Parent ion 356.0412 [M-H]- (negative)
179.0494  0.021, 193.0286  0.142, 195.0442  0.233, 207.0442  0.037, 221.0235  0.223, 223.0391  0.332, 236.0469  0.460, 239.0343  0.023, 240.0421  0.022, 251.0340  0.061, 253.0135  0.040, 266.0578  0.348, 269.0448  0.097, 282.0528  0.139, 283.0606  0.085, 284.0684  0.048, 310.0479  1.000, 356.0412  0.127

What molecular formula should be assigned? C17H11NO8
Class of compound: Benzenoids > Phenanthrenes and derivatives
Which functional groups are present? carboxylic acid; phenol; methoxy; nitro; benzene ring
Compound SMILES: COc1cc(O)cc2c1cc([N+](=O)[O-])c1c(C(=O)O)cc3c(c12)OCO3
Known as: Aristolochic acid d
Organism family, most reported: Aristolochiaceae
Instrument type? Orbitrap ID-X
Energy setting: NCE 15/20/60 merged
